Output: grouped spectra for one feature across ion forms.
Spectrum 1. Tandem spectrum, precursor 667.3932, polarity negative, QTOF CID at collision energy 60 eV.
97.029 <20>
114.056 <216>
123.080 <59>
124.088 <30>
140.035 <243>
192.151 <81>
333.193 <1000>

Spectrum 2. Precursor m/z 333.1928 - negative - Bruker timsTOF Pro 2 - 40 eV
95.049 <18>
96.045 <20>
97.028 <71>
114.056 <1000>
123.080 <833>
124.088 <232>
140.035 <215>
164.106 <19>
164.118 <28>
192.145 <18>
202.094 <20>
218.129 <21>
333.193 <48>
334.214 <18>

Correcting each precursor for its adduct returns 334.2002 from 667.3932 as [2M-H]-; 334.2001 from 333.1928 as [M-H]-.
Chemical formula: C17H26N4O3
Can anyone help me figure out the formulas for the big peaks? from the [2M-H]- precursor, 333.193 C17H25N4O3-; 192.151 C11H18N3-; 140.035 C6H6NO3-; 124.088 C6H10N3-; 114.056 C5H8NO2-
Write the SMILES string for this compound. CCCc1c(NC(=O)NC2CC(C(=O)O)C2)cnn1C1CCCC1
Name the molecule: (1r,3r)-3-{[(1-cyclopentyl-5-propyl-1H-pyrazol-4-yl)carbamoyl]amino}cyclobutane-1-carboxylic acid
